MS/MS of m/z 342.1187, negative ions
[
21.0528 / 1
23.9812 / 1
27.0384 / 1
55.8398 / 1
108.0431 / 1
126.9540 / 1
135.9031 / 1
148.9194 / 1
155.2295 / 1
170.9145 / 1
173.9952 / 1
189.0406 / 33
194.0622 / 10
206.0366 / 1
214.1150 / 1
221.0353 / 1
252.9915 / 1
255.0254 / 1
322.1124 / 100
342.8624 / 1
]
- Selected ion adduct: [M-H]-
- Mass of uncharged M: 343.1256
- Candidate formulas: C14H16F3N5O2 (+1.1 ppm), C10H26N5O2PS2 (-1.7 ppm), C9H17ClF3N9 (+3.6 ppm), C17H15F2N5O (+4.4 ppm), C12H15F6N5 (+8.2 ppm); 60 CHNOPSFCl formulas within 10 ppm
- What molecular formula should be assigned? C14H16F3N5O2
- Top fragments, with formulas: 322.1124 C14H14F2N5O2-; 189.0406 C8H5N4O2-
- Which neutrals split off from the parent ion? FH (hydrogen fluoride) to 322.1124
- Which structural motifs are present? amide, piperidine, pyrazole, trifluoromethyl
- Structure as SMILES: Cc1cc(C(=O)N2CCCCC2c2nnc(CC(F)(F)F)o2)[nH]n1
- Which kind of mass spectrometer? Bruker timsTOF Pro 2
- Energy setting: stepped 20/40/60 eV
- Collision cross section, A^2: 197.7
